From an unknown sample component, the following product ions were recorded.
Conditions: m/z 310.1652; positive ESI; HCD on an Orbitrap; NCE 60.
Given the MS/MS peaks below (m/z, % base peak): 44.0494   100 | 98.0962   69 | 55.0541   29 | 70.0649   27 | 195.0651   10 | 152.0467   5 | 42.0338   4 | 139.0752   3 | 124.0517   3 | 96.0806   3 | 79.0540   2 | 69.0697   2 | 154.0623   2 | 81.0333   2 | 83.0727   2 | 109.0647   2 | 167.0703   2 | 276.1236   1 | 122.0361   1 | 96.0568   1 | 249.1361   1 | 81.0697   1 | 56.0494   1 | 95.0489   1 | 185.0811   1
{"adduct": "[M+H]+", "neutral_mass": "309.1576", "precursor_ion": "C16H24NO5+", "fragments": "98.0962 C6H12N+; 55.0541 C4H7+; 44.0494 C2H6N+", "formula": "C16H23NO5", "rdbe": "6", "groups": "ester, methoxy, tertiary amine, benzene ring, piperidine", "smiles": "COc1cc(C(=O)OC2CCN(C)CC2)cc(OC)c1OC", "name": "1-methylpiperidin-4-yl 3,4,5-trimethoxybenzoate"}
